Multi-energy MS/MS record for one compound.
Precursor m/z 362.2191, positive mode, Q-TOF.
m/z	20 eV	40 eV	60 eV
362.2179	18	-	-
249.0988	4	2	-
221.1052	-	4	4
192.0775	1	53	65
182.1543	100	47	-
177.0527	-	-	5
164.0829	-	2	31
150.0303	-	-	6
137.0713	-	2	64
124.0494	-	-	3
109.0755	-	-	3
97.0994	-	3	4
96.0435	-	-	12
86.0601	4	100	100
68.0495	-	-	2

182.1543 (C11H20NO+) dominates at low energy and 86.0601 (C4H8NO+) at high energy.
adduct	[M+H]+
fragments	192.0775 C9H10N3O2+; 182.1543 C11H20NO+; 96.0435 C5H6NO+; 86.0601 C4H8NO+
formula	C18H27N5O3
smiles	Cn1c(=O)c2c(ncn2CCCC(=O)NC2CCCCCC2)n(C)c1=O
name	N-cycloheptyl-4-(1,3-dimethyl-2,6-dioxo-2,3,6,7-tetrahydro-1H-purin-7-yl)butanamide
